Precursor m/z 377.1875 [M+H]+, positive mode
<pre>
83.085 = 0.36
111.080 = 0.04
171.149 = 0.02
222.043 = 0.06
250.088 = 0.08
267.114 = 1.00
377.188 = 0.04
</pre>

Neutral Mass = 376.1798
Candidate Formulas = C20H25FN2O4 (+1.0 ppm), C23H24N2O3 (+4.1 ppm), C18H30F2N2S2 (-4.3 ppm); 38 CHNOPSFCl formulas within 5 ppm
Formula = C20H25FN2O4
Fragments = 267.114 C13H16FN2O3+, 250.088 C13H13FNO3+, 111.080 C7H11O+, 83.085 C6H11+
Smiles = O=C(O)c1ccc(C(=O)N2CCC(NC(=O)C3CCCCC3)CC2)c(F)c1
Instrument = Orbitrap ID-X
Collision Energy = 20% (normalized)
